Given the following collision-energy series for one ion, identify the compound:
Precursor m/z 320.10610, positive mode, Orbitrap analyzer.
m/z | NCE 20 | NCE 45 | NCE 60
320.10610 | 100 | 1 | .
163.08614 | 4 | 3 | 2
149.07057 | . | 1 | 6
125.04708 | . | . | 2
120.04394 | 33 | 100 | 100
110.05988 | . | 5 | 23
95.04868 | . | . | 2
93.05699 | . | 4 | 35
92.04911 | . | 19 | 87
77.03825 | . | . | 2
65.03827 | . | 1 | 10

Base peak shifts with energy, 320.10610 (C15H18N3O3S+) first, then 120.04394 (C7H6NO+) at the top of the ramp.
{"adduct": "[M+H]+", "fragments": "120.04394 C7H6NO+; 93.05699 C6H7N+; 92.04911 C6H6N+", "formula": "C15H17N3O3S", "smiles": "Cc1ccc(C(=O)NCCNS(=O)(=O)c2ccccc2)cn1"}
